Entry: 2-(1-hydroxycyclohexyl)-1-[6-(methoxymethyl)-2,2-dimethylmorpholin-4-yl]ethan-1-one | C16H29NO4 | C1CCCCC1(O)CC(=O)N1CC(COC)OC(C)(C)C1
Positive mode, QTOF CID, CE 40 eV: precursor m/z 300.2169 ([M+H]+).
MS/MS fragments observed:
#m/e	rel_int %
81.071	23
84.082	38
86.097	20
95.086	100
110.097	16
128.107	23
142.087	15
160.134	97
